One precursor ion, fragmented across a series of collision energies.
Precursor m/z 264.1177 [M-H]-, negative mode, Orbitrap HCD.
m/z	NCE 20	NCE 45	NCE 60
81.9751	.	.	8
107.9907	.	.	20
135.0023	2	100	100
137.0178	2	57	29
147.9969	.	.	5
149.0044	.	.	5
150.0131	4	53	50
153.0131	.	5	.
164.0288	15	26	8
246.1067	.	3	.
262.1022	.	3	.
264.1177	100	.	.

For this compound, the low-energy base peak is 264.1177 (C13H18N3OS-) and the high-energy base peak is 135.0023 (C6H3N2S-).
Fragments	164.0288 C7H6N3S-; 150.0131 C6H4N3S-; 137.0178 C6H5N2S-; 135.0023 C6H3N2S-
Formula	C13H19N3OS
Smiles	CC(C)(C)CC(O)CNc1ncnc2ccsc12
